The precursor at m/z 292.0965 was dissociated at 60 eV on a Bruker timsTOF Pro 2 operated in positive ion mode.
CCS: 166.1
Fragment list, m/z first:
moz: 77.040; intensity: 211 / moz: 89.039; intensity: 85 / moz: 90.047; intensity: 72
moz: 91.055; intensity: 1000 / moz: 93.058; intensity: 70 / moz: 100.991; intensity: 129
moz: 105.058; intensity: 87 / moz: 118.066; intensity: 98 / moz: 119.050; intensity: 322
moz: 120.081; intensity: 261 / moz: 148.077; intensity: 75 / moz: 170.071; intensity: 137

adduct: [M+H]+
precursor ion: C13H15ClN5O+
fragments: 120.081 C8H10N+, 119.050 C8H7O+, 118.066 C8H8N+, 91.055 C7H7+, 77.040 C6H5+
formula: C13H14ClN5O
smiles: n1cnc(NCc2cccc(C(=O)NC)c2)c(Cl)c1N
